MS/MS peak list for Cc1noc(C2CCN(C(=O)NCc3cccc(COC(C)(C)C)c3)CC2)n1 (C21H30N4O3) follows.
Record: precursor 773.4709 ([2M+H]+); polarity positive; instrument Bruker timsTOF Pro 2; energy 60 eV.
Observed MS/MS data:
peaks = [
    (331.177,7),
    (313.166,100),
    (255.113,2),
    (216.114,5),
    (194.094,30),
    (177.130,2),
    (168.114,26),
    (166.098,30),
    (146.061,14),
    (121.066,22),
    (120.082,3),
    (110.062,3),
    (82.066,8)
]
